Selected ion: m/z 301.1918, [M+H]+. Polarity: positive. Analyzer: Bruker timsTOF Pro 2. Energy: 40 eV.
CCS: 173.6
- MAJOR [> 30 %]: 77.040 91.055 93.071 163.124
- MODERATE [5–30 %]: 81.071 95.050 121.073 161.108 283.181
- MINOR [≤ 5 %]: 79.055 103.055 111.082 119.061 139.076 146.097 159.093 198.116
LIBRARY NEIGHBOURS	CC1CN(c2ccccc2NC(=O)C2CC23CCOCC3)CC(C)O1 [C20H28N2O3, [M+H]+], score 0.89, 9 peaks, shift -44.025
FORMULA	C18H24N2O2
RDBE	8
SMILES	O=C(Nc1ccccc1N1CCCC1)C1CC12CCOCC2
